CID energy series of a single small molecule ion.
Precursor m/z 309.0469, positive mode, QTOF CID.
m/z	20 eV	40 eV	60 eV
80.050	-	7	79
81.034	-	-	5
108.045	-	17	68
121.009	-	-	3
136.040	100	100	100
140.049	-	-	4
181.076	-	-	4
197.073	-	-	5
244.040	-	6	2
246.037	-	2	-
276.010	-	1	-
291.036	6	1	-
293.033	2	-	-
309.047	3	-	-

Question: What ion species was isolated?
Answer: [M+H]+
Question: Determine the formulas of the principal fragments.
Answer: 136.040 C7H6NO2+; 108.045 C6H6NO+; 80.050 C5H6N+
Question: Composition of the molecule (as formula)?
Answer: C14H13ClN2O2S
Question: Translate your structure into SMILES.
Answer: CSc1ccc(NC(=O)c2ccc(C)[nH]c2=O)cc1Cl
Question: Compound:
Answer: N-[3-chloro-4-(methylsulfanyl)phenyl]-6-methyl-2-oxo-1,2-dihydropyridine-3-carboxamide
